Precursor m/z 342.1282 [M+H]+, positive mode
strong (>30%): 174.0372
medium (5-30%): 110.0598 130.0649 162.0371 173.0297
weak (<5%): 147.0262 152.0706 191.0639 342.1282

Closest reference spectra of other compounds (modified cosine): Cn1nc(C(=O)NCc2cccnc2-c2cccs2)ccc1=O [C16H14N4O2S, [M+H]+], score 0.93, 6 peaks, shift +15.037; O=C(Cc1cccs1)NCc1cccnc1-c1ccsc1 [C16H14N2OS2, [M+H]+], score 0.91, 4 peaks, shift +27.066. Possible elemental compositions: C12H18F3N3O5 (+3.1 ppm), C18H19N3O2S (+3.3 ppm), C10H24ClN7S2 (-4.1 ppm); 30 CHNOPSFCl formulas within 5 ppm. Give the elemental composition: C18H19N3O2S. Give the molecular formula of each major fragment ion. 191.0639 C10H11N2S+; 174.0372 C10H8NS+; 173.0297 C10H7NS+; 162.0371 C9H8NS+; 110.0598 C6H8NO+. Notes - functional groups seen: amide, pyridine, thiophene. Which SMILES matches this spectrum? Cc1noc(C)c1CCC(=O)NCc1cccnc1-c1cccs1. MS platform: Orbitrap ID-X. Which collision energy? NCE 45%.
